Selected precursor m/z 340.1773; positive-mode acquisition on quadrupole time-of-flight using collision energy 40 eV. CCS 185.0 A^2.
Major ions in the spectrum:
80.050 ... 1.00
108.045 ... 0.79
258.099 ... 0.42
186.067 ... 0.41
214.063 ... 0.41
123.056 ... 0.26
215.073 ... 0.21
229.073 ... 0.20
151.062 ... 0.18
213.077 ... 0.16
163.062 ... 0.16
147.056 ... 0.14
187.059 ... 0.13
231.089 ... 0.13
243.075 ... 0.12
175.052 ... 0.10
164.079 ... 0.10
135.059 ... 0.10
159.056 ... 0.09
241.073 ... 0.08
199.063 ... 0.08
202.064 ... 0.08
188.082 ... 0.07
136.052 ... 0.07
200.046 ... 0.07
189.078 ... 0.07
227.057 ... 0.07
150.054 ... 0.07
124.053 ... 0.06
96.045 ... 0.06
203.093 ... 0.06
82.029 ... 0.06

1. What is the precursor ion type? [M+H]+
2. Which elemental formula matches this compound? C18H21N5O2
3. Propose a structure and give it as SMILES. Cc1noc2ncnc(NCc3ccnc(OC4CCCCC4)c3)c12
